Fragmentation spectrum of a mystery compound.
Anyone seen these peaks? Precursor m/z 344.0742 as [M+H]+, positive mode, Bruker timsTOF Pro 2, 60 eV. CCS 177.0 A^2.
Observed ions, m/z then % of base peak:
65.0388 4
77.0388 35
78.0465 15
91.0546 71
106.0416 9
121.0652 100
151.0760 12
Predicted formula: C13H17N3O4S2
Propose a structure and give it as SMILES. COc1ccc(CN(C)c2ncc(S(N)(=O)=O)s2)c(OC)c1
